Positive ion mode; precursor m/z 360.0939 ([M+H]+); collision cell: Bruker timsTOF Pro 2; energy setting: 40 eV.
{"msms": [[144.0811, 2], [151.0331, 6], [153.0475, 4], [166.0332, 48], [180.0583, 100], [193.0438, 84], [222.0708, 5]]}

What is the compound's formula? C18H18ClN3OS. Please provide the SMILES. Cc1sc2nc(CN3CCc4cc(Cl)ccc4C3)[nH]c(=O)c2c1C. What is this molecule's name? 2-[(6-chloro-1,2,3,4-tetrahydroisoquinolin-2-yl)methyl]-5,6-dimethyl-3H,4H-thieno[2,3-d]pyrimidin-4-one.
